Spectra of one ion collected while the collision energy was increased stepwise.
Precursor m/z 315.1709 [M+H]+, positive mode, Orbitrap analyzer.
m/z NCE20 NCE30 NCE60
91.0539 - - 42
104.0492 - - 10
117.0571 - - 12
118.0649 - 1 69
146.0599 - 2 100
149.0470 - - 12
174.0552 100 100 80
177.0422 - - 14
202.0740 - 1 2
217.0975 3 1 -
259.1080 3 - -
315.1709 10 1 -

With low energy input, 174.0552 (C10H8NO2+) is the prominent product ion; with high energy input, 146.0599 (C9H8NO+) is.
{"fragments": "174.0552 C10H8NO2+, 146.0599 C9H8NO+, 118.0649 C8H8N+, 117.0571 C8H7N+, 91.0539 C7H7+", "formula": "C18H22N2O3", "smiles": "c1ccc2c(OC)c(C(=O)N3CCOCC3CC3CC3)[nH]c2c1"}
